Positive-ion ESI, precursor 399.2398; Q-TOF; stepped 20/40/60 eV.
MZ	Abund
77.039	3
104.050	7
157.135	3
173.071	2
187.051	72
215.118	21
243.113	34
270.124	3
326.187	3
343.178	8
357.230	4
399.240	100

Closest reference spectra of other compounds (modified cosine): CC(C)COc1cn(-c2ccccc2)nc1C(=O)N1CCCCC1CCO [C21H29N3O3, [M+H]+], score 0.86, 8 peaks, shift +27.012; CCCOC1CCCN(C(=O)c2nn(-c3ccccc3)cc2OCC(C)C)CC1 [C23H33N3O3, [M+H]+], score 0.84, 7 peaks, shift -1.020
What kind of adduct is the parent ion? [M+H]+
Best-fit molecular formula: C22H30N4O3
Which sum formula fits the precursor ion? C22H31N4O3+
Can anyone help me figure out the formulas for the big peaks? 243.113 C14H15N2O2+; 215.118 C13H15N2O+; 187.051 C10H7N2O2+
Moieties: amide; benzene ring; piperidine; pyrazole
Top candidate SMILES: N(C)(C(C)=O)C1CCN(C(=O)c2nn(-c3ccccc3)cc2OCC(C)C)CC1
Putative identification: N-methyl-N-{1-[4-(2-methylpropoxy)-1-phenyl-1H-pyrazole-3-carbonyl]piperidin-4-yl}acetamide
